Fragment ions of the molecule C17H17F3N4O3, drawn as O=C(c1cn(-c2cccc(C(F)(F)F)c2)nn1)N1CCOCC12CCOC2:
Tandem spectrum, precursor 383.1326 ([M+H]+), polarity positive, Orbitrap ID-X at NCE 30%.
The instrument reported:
strong (>30%): 212.032 83.049 [C5H7O+]
medium (5-30%): 383.133 [C17H18F3N4O3+] 144.102 [C7H14NO2+] 214.048 126.091 [C7H12NO+] 169.040 355.126
